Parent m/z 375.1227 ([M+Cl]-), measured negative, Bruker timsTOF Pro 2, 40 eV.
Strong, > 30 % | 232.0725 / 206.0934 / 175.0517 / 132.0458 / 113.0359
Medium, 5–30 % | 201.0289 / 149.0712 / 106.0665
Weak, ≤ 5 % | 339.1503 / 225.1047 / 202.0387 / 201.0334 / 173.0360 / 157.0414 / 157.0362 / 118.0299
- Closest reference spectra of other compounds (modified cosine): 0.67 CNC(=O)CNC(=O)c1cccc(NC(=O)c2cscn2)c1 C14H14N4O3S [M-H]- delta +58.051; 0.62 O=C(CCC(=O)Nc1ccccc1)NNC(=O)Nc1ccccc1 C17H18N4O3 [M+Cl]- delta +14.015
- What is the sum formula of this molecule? C18H20N4O3
- Product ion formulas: 232.0725 C11H10N3O3-; 206.0934 C10H12N3O2-; 201.0289 C10H5N2O3-; 175.0517 C9H7N2O2-; 149.0712 C8H9N2O-; 132.0458 C8H6NO-; 113.0359 C4H5N2O2-; 106.0665 C7H8N-
- functional_groups: amide; benzene ring; pyridine
- Connectivity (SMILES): CNC(=O)CNC(=O)c1cccc(NC(=O)Cc2ccc(C)nc2)c1
- State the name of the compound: N-methyl-2-({3-[2-(6-methylpyridin-3-yl)acetamido]phenyl}formamido)acetamide
